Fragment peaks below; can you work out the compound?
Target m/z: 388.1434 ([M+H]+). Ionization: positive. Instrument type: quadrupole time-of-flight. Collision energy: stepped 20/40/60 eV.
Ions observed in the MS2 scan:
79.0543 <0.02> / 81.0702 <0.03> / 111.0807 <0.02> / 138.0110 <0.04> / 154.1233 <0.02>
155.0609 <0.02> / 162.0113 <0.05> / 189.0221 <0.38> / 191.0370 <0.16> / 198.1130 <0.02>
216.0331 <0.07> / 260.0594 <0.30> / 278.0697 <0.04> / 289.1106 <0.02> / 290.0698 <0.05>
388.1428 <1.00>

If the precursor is [M+H]+, then M = 388.1434 - 1.0073 = 387.1361 Da.
Accurate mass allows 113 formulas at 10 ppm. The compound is C20H22ClN3O3 (+3.0 ppm, 11 rings plus double bonds).
Main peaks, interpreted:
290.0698 C14H13ClN3O2+, loss of C6H10O
278.0697 C13H13ClN3O2+, loss of C7H10O
260.0594 C13H11ClN3O+, loss of C7H12O2
216.0331 C11H7ClN3+, loss of C9H16O3
191.0370 C10H8ClN2+, loss of C10H15NO3
189.0221 C10H6ClN2+, loss of C10H17NO3
The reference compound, O=C(c1ccnc(-c2ccc(Cl)cc2)n1)N1CCOCC2(CCOCC2)C1, has the formula C20H22ClN3O3.
